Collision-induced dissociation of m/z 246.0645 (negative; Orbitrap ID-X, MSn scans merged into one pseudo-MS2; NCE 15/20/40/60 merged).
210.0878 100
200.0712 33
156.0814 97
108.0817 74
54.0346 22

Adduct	[M+Cl]-
Formula	C9H13N3O3
Fragments	210.0878 C9H12N3O3-
Neutral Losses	ClH (hydrogen chloride) to 210.0878
Smiles	Cn1cc(C2OCCCC2C(=O)O)nn1
